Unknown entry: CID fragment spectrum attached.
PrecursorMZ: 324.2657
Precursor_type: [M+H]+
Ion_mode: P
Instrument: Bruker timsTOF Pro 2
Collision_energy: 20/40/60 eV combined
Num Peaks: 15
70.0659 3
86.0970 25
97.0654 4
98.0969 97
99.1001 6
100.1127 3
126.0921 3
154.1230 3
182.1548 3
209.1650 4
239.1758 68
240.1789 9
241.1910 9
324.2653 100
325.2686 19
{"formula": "C18H33N3O2", "smiles": "CCN(CC(=O)NCC1(N2CCCCC2)CCOCC1)C1CC1"}
